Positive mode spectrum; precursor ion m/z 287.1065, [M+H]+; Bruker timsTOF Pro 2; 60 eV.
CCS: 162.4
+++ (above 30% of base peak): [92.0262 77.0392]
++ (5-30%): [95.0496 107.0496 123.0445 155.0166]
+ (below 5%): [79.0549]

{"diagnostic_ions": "77.0392 = phenyl", "formula": "C12H18N2O4S", "rdbe": "5", "groups": "amide, methoxy, sulfonamide, benzene ring", "smiles": "COc1ccc(S(=O)(=O)NC(C)C(=O)N(C)C)cc1"}
